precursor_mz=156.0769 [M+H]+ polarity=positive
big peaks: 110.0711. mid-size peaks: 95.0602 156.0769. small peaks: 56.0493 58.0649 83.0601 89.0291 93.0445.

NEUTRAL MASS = 155.0695
CANDIDATE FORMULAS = C6H9N3O2 (+0.9 ppm)
FORMULA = C6H9N3O2
FRAGMENTS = 110.0711 C5H8N3+, 95.0602 C5H7N2+
NP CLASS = Amino acids and Peptides > Small peptides
SMILES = C(N)(Cc1cnc[nH]1)C(=O)O
NAME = L-histidine
REPORTED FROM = Caenorhabditis elegans, Phaseolus vulgaris, Trigonella foenum-graecum, among others
INSTRUMENT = Orbitrap ID-X
COLLISION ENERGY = 20% (normalized)
